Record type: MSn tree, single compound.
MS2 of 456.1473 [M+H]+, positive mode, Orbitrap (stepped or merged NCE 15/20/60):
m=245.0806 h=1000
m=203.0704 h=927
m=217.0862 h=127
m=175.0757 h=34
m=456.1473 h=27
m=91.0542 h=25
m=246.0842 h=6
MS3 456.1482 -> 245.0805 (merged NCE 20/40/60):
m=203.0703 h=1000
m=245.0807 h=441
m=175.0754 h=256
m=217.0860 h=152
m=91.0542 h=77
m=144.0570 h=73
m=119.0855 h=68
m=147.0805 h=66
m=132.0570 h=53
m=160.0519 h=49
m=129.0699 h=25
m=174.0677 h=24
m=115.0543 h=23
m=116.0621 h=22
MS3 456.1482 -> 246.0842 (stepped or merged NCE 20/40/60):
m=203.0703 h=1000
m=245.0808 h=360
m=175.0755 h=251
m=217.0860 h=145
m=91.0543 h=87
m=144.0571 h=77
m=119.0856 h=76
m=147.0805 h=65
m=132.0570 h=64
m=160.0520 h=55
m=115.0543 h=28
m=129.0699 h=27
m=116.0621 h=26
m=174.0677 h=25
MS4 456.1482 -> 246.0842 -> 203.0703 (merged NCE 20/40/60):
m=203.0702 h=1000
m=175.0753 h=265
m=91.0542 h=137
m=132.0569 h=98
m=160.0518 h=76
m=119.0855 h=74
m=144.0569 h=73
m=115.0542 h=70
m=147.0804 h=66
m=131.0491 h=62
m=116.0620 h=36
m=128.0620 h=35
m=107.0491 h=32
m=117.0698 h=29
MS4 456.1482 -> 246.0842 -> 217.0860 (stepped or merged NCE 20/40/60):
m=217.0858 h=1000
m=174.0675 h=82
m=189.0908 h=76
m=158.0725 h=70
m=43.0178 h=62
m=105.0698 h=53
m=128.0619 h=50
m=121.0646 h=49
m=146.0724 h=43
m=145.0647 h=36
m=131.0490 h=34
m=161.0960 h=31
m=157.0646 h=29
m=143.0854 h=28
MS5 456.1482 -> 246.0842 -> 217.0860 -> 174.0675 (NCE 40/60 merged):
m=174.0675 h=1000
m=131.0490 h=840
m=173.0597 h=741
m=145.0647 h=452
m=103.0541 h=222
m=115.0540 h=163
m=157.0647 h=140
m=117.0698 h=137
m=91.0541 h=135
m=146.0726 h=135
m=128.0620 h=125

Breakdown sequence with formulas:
C24H26NO6S+ -(C10H13NO2S)-> C14H13O4+
{"formula": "C24H25NO6S", "class": "Organic acids and derivatives > Carboxylic acids and derivatives", "smiles": "Cc1c(CCC(=O)NC(CSCc2ccccc2)C(=O)O)c(=O)oc2c(C)c(O)ccc12", "name": "EiM07-29140"}
